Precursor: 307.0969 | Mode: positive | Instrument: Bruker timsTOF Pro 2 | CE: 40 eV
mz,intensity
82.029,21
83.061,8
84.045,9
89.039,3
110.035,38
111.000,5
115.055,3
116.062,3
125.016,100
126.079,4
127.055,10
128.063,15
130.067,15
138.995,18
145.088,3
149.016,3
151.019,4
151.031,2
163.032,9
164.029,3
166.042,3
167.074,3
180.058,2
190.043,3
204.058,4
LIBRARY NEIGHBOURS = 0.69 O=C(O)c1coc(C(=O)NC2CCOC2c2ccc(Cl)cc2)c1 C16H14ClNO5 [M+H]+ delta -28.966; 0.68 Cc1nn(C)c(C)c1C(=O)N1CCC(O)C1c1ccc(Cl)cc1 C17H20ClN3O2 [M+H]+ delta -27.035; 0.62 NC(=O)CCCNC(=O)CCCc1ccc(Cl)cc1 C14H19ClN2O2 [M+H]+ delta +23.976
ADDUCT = [M+H]+
FORMULA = C14H15ClN4O2
SMILES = Cn1cc(C(=O)N2CCC(O)C2c2ccc(Cl)cc2)nn1
